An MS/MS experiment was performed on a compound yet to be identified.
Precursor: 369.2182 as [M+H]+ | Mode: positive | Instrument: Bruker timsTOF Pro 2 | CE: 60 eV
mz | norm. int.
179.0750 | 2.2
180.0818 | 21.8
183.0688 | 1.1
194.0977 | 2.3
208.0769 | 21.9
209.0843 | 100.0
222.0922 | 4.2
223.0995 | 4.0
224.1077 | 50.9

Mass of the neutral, [M+H]+ basis: 369.2182 - 1.0073 = 368.2109 Da
Accurate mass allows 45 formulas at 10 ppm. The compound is C22H28N2O3 (+2.5 ppm, 10 rings plus double bonds).
Fragments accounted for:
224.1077 C15H14NO+, loss of C7H15NO2
223.0995 C15H13NO+, loss of C7H16NO2
222.0922 C15H12NO+, loss of C7H17NO2
209.0843 C14H11NO+, loss of C8H18NO2
208.0769 C14H10NO+, loss of C8H19NO2
180.0818 C13H10N+, loss of C9H19NO3
Answer: C22H28N2O3, c1(C(=O)NCC2(CCO)CCOC2)ccccc1Nc1cccc(C)c1C
Note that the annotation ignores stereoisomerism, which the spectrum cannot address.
